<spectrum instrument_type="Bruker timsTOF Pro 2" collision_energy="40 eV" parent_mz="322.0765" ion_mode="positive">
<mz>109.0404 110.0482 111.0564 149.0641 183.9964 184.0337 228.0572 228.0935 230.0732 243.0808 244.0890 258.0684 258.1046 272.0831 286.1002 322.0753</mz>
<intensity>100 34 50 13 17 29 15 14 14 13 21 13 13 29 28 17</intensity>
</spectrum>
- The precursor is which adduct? [M+H]+
- MONOISOTOPIC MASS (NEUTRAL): 321.0680
- Candidate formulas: C11H14F2N3O4P (+0.7 ppm), C13H18ClFNO3P (-1.4 ppm), C15H13ClFN3O2 (+3.7 ppm), C15H15NO5S (+6.6 ppm); 70 CHNOPSFCl formulas within 10 ppm
- Composition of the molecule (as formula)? C15H13ClFN3O2
- Neutral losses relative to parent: ClH (hydrogen chloride) to 286.1002
- Structure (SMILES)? COc1cncc(C(=O)N2CCCc3ccc(F)c(Cl)c32)n1
